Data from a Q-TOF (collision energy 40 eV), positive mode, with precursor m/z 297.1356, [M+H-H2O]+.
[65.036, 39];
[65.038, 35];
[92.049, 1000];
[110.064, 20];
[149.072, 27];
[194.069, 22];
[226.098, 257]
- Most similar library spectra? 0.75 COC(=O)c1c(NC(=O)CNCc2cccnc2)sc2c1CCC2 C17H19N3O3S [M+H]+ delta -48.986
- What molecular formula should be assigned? C16H18N4O3
- Fragment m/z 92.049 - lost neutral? C10H11N3O2
- Suggested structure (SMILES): COc1ncccc1C(=O)N(C)CC(=O)Nc1cccc(C)n1
